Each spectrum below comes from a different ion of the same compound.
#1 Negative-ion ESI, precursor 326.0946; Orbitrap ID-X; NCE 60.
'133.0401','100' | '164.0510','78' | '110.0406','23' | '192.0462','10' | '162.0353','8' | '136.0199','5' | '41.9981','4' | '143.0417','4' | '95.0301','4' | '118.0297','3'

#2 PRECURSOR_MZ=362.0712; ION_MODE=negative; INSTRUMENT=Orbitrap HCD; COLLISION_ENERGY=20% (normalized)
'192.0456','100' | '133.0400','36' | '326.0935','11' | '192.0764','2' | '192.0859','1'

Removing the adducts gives 327.1019 from 326.0946 as [M-H]-, 327.1018 from 362.0712 as [M+Cl]-.
1. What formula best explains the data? C17H14FN3O3
2. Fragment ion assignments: from the [M-H]- precursor, 192.0462 C10H7FNO2-, 136.0199 C7H3FNO-, 133.0401 C7H5N2O-, 110.0406 C6H5FN-, 41.9981 CNO-
3. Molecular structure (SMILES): N(C(=O)CCC(=O)Nc1ccc(F)cc1)c1noc2ccccc12
